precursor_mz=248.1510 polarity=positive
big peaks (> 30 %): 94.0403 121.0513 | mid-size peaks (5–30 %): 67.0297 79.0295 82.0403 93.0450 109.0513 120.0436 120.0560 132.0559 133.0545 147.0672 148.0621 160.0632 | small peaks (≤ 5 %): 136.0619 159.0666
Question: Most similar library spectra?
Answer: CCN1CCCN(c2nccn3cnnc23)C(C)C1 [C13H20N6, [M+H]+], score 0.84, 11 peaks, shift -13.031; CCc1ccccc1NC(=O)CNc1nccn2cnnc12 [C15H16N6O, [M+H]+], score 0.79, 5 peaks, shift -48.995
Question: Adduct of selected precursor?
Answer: [M+H]+
Question: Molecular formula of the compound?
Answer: C12H17N5O
Question: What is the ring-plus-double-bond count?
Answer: 7
Question: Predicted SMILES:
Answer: CCOCC1CCN(c2nccn3cnnc23)C1
Question: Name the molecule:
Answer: 3-(ethoxymethyl)-1-{[1,2,4]triazolo[4,3-a]pyrazin-8-yl}pyrrolidine
Question: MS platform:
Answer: Bruker timsTOF Pro 2
Question: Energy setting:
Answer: 60 eV
Question: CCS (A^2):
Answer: 156.2
